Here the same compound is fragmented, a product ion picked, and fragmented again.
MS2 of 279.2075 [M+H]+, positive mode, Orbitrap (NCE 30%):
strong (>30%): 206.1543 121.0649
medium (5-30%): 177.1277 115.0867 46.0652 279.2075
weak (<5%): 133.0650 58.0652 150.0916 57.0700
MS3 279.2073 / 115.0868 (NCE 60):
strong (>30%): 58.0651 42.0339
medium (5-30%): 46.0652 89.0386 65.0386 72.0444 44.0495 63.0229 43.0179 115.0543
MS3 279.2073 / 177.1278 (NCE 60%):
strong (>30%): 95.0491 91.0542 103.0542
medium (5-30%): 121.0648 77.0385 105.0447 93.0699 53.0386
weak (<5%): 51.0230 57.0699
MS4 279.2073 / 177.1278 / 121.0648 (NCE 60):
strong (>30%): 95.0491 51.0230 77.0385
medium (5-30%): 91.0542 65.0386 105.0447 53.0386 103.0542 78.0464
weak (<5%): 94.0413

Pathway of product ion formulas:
C16H27N2O2+, minus C11H16O gives C5H11N2O+
C16H27N2O2+, minus C4H10N2O gives C12H17O+, minus C4H8 gives C8H9O+
Q: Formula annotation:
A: C16H26N2O2
Q: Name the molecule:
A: Evenamide
Q: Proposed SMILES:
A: CCCCOc1cccc(CCNCC(=O)N(C)C)c1
